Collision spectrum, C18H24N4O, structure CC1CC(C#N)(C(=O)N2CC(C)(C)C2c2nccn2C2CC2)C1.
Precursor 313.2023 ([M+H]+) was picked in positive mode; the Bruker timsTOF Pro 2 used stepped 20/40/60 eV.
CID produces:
strong (>30%): 163.1237
medium (5-30%): 107.0608 122.0843 313.2026
weak (<5%): 82.0532 82.0657 121.0764 133.0765 135.0921 147.0922 175.1235
CCS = 175.4
